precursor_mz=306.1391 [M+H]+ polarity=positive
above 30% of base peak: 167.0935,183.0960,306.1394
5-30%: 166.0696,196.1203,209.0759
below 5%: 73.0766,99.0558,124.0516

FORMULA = C14H19N5OS
FRAGMENTS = 209.0759 C10H13N2OS+, 196.1203 C8H14N5O+, 183.0960 C9H15N2S+, 167.0935 C7H11N4O+, 166.0696 C9H12NS+, 73.0766 C3H9N2+
SMILES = Cn1cc(NC(=O)NCCN2CCc3sccc3C2)cn1
INSTRUMENT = Bruker timsTOF Pro 2
COLLISION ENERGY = 20 eV
CCS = 176.2
